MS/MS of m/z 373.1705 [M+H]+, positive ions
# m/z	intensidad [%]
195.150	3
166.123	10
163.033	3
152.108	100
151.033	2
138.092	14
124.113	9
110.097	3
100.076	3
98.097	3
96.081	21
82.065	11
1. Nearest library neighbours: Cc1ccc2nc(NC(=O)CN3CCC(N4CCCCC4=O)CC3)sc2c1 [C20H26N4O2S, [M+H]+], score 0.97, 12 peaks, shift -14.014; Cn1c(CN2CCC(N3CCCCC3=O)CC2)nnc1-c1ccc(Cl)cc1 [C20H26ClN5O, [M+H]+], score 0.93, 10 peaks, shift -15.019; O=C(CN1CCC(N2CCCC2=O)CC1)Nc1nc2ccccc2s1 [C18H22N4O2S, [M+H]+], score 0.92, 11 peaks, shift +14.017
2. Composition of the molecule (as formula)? C19H24N4O2S
3. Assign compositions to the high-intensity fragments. 166.123 C10H16NO+, 152.108 C9H14NO+, 138.092 C8H12NO+, 96.081 C6H10N+, 82.065 C5H8N+
4. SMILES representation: O=C(CN1CCC(N2CCCCC2=O)CC1)Nc1nc2ccccc2s1
5. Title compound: N-(1,3-benzothiazol-2-yl)-2-{2-oxo-[1,4'-bipiperidin]-1'-yl}acetamide
6. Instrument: Bruker timsTOF Pro 2
7. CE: 60 eV
